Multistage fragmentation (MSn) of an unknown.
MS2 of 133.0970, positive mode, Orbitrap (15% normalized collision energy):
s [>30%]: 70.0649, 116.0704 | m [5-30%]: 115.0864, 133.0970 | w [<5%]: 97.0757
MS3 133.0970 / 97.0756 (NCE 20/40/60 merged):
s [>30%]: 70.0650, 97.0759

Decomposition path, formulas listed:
C5H13N2O2+, minus H4O2 gives C5H9N2+
ADDUCT	[M+H]+
FORMULA	C5H12N2O2
NP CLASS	Amino acids and Peptides > Small peptides
NAME	D-ornithine
SMILES	NCCCC(N)C(=O)O
